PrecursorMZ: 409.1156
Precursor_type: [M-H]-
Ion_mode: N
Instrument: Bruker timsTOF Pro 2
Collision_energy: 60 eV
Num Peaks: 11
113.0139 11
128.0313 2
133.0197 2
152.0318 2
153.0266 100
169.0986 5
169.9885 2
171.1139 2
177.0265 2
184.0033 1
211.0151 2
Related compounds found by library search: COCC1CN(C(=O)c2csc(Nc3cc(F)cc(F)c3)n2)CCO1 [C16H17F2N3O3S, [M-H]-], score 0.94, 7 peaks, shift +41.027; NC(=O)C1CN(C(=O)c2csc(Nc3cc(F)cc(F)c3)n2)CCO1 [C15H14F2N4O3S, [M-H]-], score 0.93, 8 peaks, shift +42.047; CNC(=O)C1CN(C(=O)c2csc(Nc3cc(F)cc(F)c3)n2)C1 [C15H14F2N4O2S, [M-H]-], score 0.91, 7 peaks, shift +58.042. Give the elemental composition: C18H20F2N4O3S. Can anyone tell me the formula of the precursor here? C18H19F2N4O3S-. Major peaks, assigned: 169.0986 C8H13N2O2-. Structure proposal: c1c(F)cc(F)cc1Nc1nc(C(=O)N2CCC(C(=O)NCCO)CC2)cs1.
